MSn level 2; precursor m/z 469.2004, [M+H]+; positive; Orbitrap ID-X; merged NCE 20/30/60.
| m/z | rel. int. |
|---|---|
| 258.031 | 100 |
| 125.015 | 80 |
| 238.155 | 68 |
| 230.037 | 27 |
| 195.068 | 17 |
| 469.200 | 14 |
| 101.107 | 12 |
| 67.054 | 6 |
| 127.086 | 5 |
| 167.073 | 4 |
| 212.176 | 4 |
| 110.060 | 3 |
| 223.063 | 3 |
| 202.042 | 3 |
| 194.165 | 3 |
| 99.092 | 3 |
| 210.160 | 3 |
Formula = C25H29ClN4O3
Smiles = CN1CCN(C(=O)C2CCN(C(=O)c3cc4occc4n3Cc3ccc(Cl)cc3)CC2)CC1
Name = 1-(1-{4-[(4-CHLOROPHENYL)METHYL]-4H-FURO[3,2-B]PYRROLE-5-CARBONYL}PIPERIDINE-4-CARBONYL)-4-METHYLPIPERAZINE
